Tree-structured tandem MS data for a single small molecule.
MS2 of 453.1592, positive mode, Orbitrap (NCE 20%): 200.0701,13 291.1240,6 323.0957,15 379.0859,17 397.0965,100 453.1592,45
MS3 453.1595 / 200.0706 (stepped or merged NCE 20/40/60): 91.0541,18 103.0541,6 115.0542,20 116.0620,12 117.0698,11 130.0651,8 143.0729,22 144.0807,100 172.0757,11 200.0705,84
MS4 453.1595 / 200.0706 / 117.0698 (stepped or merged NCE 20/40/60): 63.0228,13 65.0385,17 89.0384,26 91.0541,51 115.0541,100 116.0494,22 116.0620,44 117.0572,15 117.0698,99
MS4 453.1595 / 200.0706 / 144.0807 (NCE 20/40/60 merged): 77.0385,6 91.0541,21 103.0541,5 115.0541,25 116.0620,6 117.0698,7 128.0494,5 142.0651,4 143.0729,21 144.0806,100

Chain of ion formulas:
C23H25N4O4S+, minus C11H15N3O2S gives C12H10NO2+, minus C3HNO2 gives C9H9+
C23H25N4O4S+, minus C11H15N3O2S gives C12H10NO2+, minus C2O2 gives C10H10N+
Q: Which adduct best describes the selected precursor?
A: [M+H]+
Q: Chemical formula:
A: C23H24N4O4S
Q: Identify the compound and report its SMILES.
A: CC(C)(C)OC(=O)CN1C(=O)C(Sc2nnc(-c3ccncc3)o2)CCc2ccccc21
Q: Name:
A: tert-butyl 2-[2-oxo-3-[(5-pyridin-4-yl-1,3,4-oxadiazol-2-yl)sulfanyl]-4,5-dihydro-3H-1-benzazepin-1-yl]acetate
